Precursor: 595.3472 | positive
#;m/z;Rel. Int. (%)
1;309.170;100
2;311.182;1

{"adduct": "[2M+Na]+", "formula": "C16H22N4O", "precursor_ion": "C32H44N8NaO2+", "instrument": "Bruker timsTOF Pro 2", "collision_energy": "20 eV", "ccs": "248.6"}
